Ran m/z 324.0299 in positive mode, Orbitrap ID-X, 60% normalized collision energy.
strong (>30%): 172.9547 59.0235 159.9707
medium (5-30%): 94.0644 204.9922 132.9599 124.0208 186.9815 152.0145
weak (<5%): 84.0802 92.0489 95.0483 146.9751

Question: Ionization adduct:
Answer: [M+H]+
Question: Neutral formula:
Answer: C14H11Cl2N3O2
Question: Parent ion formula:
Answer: C14H12Cl2N3O2+
Question: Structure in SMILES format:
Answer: O=C(NNC(=O)c1ccc(Cl)cc1Cl)Nc1ccccc1
Question: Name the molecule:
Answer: 2-(2,4-dichlorobenzoyl)-N-phenylhydrazinecarboxamide
